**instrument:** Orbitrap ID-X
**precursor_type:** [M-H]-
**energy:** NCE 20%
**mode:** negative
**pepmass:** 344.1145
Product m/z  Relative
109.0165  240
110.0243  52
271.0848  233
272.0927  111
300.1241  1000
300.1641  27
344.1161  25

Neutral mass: 345.1212
Which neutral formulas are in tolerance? C14H15F4N5O (+1.5 ppm), C18H19NO6 (+1.6 ppm), C11H17ClFN9O (-3.1 ppm), C12H20FN7S2 (+3.5 ppm), C13H20ClN5O4 (+4.0 ppm); 31 CHNOPSFCl formulas within 5 ppm
Anyone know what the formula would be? C18H19NO6
Assigned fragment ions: 300.1241 C17H18NO4-; 272.0927 C15H14NO4-; 271.0848 C15H13NO4-; 110.0243 C5H4NO2-; 109.0165 C5H3NO2-
Please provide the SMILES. CCOc1cc2c(cc1CNC(=O)c1ccc(C(=O)O)o1)OC(C)C2
